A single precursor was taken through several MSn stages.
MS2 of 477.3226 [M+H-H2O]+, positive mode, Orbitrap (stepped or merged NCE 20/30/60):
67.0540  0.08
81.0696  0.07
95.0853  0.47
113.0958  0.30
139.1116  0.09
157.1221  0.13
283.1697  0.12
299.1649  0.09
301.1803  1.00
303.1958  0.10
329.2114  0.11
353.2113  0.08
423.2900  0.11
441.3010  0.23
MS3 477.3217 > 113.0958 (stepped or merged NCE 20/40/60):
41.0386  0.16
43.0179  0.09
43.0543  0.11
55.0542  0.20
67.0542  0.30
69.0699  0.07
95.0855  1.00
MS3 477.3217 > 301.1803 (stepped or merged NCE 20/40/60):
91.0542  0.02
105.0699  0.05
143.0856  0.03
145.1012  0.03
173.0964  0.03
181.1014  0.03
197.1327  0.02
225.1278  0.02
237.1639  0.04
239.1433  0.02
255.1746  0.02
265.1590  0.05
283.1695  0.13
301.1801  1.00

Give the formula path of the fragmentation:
C28H45O6+ -(C21H32O5)-> C7H13O+
C28H45O6+ -(C9H20O3)-> C19H25O3+
Q: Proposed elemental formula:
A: C28H46O7
Q: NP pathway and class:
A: Terpenoids; Steroids
Q: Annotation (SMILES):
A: CC(CC(O)C(C)(O)C1CCC2(O)C3=CC(=O)C4CC(O)C(O)CC4(C)C3CCC12C)C(C)(C)O
Q: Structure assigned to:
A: Makisteron-A
